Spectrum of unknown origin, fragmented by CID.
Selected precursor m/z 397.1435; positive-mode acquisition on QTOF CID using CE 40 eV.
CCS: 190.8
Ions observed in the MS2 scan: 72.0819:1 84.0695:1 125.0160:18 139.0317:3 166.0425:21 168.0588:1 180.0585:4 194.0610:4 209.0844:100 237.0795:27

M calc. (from [M+H]+): 397.1435 - 1.0073 = 396.1362 Da
Of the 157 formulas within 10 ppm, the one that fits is C21H21ClN4O2 (+2.3 ppm, RDBE 13).
Here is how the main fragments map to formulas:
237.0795 C12H14ClN2O+, loss of C9H8N2O
209.0844 C11H14ClN2+, loss of C10H8N2O2
180.0585 C10H11ClN+, loss of C11H11N3O2
166.0425 C9H9ClN+, loss of C12H13N3O2
125.0160 C7H6Cl+, loss of C14H16N4O2; chlorobenzyl
Q: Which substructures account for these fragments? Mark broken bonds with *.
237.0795 *CN1CCN(Cc2ccc(Cl)cc2)C(=O)C1
166.0425 *CCN(*)Cc1ccc(Cl)cc1
125.0160 *Cc1ccc(Cl)cc1
In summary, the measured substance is O=C1CN(CCc2nc3ccccc3c(=O)[nH]2)CCN1Cc1ccc(Cl)cc1, of composition C21H21ClN4O2.
